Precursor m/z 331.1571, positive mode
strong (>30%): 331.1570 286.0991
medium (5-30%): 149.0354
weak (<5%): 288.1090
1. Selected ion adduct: [M+H]+
2. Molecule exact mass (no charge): 330.1492
3. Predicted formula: C17H19FN4O2
4. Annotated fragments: 286.0991 C15H13FN3O2+, 149.0354 C7H5N2O2+
5. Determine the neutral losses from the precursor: C2H7N (dimethylamine or ethylamine) to 286.0991
6. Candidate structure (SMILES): CN(C)Cc1ccc(CNC(=O)c2ccc(C(N)=O)nc2)cc1F
7. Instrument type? Bruker timsTOF Pro 2
8. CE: 20 eV
9. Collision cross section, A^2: 166.7
